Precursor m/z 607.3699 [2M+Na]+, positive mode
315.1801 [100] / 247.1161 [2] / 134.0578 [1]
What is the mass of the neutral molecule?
292.1899
Composition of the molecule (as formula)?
C15H24N4O2
Predicted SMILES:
CN(C)C(=O)N1CCC(c2nc(C3CC3(C)C)no2)CC1
Which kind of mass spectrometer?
Bruker timsTOF Pro 2
Energy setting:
40 eV
CCS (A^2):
242.0
